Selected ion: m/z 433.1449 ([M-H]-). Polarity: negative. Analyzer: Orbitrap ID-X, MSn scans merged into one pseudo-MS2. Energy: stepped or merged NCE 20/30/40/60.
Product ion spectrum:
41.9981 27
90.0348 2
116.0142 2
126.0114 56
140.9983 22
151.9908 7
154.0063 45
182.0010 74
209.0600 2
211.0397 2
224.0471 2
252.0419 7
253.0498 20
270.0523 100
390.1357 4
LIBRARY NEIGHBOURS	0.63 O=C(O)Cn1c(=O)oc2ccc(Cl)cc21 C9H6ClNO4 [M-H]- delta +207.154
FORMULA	C21H24ClFN4O3
FRAGMENTS	154.0063 C7H5ClNO-; 126.0114 C6H5ClN-; 41.9981 CNO-
SMILES	CC1CN(Cc2ccc(F)cc2)CCN1C(=O)COc1ccc(Cl)cc1NC(N)=O
